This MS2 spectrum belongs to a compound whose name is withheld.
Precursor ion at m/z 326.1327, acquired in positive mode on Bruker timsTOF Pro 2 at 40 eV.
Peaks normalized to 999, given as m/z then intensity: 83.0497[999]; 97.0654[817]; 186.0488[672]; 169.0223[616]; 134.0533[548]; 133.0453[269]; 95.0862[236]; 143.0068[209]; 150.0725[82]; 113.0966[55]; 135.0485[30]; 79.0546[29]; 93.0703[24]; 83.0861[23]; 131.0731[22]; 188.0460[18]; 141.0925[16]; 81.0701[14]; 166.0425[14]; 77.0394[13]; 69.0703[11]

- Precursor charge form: [M+H]+
- Provide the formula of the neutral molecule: C17H21ClFNO2
- Structural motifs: amide; benzene ring; aryl fluoride; aryl chloride
- Structure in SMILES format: CC(C(=O)NC1CC1c1c(F)cccc1Cl)C1CCOCC1
